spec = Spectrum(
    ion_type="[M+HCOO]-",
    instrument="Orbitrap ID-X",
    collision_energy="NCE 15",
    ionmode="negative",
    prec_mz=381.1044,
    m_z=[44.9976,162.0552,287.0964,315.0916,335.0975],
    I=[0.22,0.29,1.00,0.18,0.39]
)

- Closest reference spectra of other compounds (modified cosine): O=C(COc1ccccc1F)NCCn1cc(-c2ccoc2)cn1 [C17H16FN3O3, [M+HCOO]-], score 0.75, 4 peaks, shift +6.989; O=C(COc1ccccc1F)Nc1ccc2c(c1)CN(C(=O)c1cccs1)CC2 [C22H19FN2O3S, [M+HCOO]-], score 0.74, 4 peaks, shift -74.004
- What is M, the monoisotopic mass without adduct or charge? 336.1056
- Formula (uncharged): C15H17FN4O2S
- Which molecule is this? 2-(2-Fluorophenoxy)-N-[1-(5-methyl-1,3,4-thiadiazol-2-yl)azetidin-3-yl]propanamide
- Annotation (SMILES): Cc1nnc(N2CC(NC(=O)C(C)Oc3ccccc3F)C2)s1
